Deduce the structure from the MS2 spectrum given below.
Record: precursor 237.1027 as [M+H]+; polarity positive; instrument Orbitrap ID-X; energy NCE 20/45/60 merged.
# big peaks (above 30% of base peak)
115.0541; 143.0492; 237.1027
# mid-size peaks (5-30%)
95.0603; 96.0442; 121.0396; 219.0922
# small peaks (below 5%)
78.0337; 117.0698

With [M+H]+ as the ion type, we get M = 237.1027 - 1.0073 = 236.0954.
We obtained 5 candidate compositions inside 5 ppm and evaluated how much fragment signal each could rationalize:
C7H14ClFN6 +0.7 ppm, 87%
C15H12N2O +2.0 ppm, 100%
C12H13FN2O2 -2.9 ppm, 100%
C7H16N4O3S +4.7 ppm, 11%
Parsimony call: C15H12N2O (+2.0 ppm, RDBE 11) beats C12H13FN2O2, which covers the fragments equally but needs more heteroatom kinds.
Fragment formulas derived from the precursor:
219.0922 C15H11N2+, loss of water (H2O)
143.0492 C10H7O+, loss of C5H6N2
121.0396 C6H5N2O+, loss of C9H8
115.0541 C9H7+, loss of C6H6N2O
95.0603 C5H7N2+, loss of C10H6O
Proposed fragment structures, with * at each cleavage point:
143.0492 *C(=O)C1(*)Cc2ccccc2C1
121.0396 *C(=O)N=C1C=CC=CN1*
115.0541 *C1(*)Cc2ccccc2C1
95.0603 *N=C1C=CC=CN1*
Our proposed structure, c1cccc2c1CC1(C2)C(=O)N=C2C=CC=CN21, matches the formula C15H12N2O.
Based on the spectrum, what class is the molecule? Imidazopyridines / Imidazopyridinones
